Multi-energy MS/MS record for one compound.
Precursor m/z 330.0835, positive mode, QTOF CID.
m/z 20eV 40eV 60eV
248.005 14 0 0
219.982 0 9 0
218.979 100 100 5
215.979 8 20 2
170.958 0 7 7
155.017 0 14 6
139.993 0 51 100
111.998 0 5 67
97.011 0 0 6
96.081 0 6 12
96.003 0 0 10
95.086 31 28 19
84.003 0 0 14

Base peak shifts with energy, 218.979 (C7H7O4S2+) first, then 139.993 (C6H4O2S+) at the top of the ramp.
1. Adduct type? [M+H]+
2. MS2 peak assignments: 248.005 C8H10NO4S2+, 218.979 C7H7O4S2+, 215.979 C7H6NO3S2+, 155.017 C7H7O2S+, 139.993 C6H4O2S+, 111.998 C5H4OS+, 96.081 C6H10N+, 95.086 C7H11+
3. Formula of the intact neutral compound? C14H19NO4S2
4. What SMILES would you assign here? COC(=O)c1scc(C)c1S(=O)(=O)N1CC2C(C1)C2(C)C
